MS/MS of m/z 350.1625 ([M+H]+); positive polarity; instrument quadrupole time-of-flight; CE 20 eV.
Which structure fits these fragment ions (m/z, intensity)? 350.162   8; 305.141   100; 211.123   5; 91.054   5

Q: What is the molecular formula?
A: C19H19N5O2
Q: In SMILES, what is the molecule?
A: NC(=O)CN(Cc1ccccc1)c1cccc(NC(=O)c2cc[nH]n2)c1
